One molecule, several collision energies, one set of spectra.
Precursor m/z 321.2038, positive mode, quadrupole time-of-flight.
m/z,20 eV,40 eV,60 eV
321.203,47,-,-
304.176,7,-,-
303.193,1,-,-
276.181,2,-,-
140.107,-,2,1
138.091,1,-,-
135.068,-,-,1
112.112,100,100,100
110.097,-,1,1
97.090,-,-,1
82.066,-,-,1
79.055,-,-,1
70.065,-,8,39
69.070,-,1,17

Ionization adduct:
[M+H]+
Top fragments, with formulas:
112.112 C7H14N+, 70.065 C4H8N+, 69.070 C5H9+
From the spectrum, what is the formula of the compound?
C15H24N6O2
Assigned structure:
C1CN(CC(=O)N2Cc3nnc(C)n3CC2C(N)=O)CCC1C
